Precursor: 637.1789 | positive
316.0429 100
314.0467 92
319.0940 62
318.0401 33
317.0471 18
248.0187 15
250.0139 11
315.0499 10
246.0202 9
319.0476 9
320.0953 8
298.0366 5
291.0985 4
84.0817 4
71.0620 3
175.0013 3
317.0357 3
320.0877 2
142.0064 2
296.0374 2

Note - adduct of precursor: [2M+H]+. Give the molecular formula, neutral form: C13H16F2N2O3S. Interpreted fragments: 248.0187 C9H8F2NO3S+; 84.0817 C5H10N+; 71.0620 C3H7N2+. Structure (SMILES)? Cc1cc(F)c(S(=O)(=O)NC2CCCCNC2=O)cc1F. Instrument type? Bruker timsTOF Pro 2. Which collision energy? 20/40/60 eV combined. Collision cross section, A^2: 233.6.
